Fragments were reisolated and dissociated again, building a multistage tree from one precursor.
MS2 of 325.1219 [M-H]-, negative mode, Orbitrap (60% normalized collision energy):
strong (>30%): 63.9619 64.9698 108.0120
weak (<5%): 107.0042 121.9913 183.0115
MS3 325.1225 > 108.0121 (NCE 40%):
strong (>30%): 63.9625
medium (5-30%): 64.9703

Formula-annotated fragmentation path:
C15H21N2O4S- -(C13H15NO2)-> C2H6NO2S-
1. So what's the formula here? C15H22N2O4S
2. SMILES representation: CCNS(=O)(=O)C1CCN(C(C(=O)O)c2ccccc2C)C1
